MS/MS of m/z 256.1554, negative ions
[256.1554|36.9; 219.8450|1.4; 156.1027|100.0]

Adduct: [M-H]-
Neutral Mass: 257.1627
Candidate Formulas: C13H23NO4 (-0.1 ppm)
Formula: C13H23NO4
Fragments: 156.1027 C8H14NO2-
Smiles: CC(C(=O)O)C1CCN(C(=O)OC(C)(C)C)CC1
Instrument: Orbitrap ID-X, MSn scans merged into one pseudo-MS2
Collision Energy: NCE 20/40/45/60 merged
